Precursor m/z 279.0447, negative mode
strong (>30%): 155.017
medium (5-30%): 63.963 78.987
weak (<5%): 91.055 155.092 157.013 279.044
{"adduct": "[M-H]-", "neutral_mass": "280.0518", "formula": "C12H12N2O4S", "fragments": "155.017 C7H7O2S-; 78.987 CH3O2S-; 63.963 O2S-", "rdbe": "8", "smiles": "Cc1cc(NC(=O)CS(=O)(=O)c2ccccc2)on1", "instrument": "Bruker timsTOF Pro 2", "collision_energy": "20/40/60 eV combined", "ccs": "158.2"}
